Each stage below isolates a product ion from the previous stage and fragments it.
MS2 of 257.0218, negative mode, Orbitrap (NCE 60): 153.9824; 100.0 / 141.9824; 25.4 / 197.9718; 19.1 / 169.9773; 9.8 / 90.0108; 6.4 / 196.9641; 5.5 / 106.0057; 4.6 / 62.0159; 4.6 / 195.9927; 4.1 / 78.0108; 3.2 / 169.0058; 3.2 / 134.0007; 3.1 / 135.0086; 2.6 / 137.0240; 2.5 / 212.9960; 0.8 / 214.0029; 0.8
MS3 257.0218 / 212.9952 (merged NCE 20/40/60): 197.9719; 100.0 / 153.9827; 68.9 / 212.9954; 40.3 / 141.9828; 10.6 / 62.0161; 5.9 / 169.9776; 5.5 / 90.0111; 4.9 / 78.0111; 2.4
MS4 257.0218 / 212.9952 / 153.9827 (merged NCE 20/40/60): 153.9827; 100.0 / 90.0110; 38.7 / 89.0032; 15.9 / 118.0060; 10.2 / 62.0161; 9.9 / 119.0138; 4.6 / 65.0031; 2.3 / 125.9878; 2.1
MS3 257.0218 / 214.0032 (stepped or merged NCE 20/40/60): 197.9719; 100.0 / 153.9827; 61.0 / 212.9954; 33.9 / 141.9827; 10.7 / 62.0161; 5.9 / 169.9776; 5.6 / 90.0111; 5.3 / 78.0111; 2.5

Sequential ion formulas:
C11H10ClO5-, minus C2H4O gives C9H6ClO4-, minus C2H3O2 gives C7H3ClO2-
C11H10ClO5-, minus C2H3O gives C9H7ClO4-
1. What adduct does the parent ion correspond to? [M-H]-
2. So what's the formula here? C11H11ClO5
3. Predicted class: Benzopyrans / 2-benzopyrans
4. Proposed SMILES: COc1cc2c(c(O)c1Cl)C(=O)OC(C)C2O
5. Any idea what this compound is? 4-hydroxy-6-methoxy-7-chloromellein
